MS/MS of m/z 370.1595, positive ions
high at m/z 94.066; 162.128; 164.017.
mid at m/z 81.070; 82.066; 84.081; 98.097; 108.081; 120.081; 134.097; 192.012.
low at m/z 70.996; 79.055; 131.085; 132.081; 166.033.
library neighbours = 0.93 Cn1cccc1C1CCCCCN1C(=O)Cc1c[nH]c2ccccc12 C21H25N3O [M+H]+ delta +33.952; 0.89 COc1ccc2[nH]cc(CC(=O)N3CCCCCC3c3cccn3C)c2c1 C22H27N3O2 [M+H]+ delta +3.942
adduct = [M+H]+
formula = C20H23N3O2S
smiles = Cn1cccc1C1CCCCCN1C(=O)Cc1csc(-c2ccoc2)n1
instrument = Bruker timsTOF Pro 2
collision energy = 40 eV
ccs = 187.3
